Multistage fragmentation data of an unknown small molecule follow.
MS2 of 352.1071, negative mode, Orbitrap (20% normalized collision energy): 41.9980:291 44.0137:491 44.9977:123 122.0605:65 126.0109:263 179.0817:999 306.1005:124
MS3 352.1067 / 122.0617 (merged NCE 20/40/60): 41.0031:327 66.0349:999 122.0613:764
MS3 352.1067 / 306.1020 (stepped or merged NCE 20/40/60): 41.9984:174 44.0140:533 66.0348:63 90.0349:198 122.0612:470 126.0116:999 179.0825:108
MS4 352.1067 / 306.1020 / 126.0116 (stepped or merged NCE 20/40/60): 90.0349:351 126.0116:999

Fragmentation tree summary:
C16H19ClN3O4-, minus C9H11ClN2O3 gives C7H8NO-
C16H19ClN3O4-, minus CH2O2 gives C15H17ClN3O2-, minus C9H12N2O2 gives C6H5ClN-
Question: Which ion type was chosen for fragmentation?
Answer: [M+HCOO]-
Question: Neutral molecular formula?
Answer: C15H18ClN3O2
Question: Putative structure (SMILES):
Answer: c1cccc(NC(=O)NCCC(O)c2cccn2C)c1Cl
